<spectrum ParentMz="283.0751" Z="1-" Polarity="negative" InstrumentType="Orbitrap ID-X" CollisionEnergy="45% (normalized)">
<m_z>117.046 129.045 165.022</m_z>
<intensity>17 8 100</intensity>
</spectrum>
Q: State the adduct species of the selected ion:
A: [M-H]-
Q: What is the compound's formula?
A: C15H13ClN4
Q: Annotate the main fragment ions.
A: 129.045 C8H5N2-
Q: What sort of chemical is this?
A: Benzodiazines
Q: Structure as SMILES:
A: Cc1ccc(Nc2nc(N)c3ccccc3n2)cc1Cl
Q: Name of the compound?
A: RPW-24
